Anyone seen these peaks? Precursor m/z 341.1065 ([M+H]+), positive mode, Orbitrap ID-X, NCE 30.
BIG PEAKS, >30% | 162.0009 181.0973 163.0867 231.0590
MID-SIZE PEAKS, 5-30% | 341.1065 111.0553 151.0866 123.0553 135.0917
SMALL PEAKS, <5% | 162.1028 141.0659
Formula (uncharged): C17H16N4O2S
Suggested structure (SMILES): Cc1ccc(=O)n(CC2CN(C(=O)c3ccc4ncsc4c3)C2)n1
